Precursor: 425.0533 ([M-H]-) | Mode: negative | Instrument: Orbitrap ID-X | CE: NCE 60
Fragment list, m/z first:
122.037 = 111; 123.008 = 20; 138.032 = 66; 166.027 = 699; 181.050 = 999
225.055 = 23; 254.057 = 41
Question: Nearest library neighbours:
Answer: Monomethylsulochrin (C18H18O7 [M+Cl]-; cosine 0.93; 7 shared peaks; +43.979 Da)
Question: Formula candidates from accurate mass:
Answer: C13H25Cl2O9P (-1.8 ppm), C18H18O10S (-3.5 ppm), C14H20ClF5N2OS2 (-4.7 ppm); 167 CHNOPSFCl formulas within 5 ppm
Question: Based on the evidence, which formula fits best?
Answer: C18H18O10S
Question: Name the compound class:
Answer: Benzophenones
Question: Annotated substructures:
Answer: ester, ketone, phenol, methoxy, sulfate ester, benzene ring
Question: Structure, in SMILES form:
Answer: COC(=O)c1cc(OS(=O)(=O)O)cc(OC)c1C(=O)c1c(O)cc(C)cc1OC
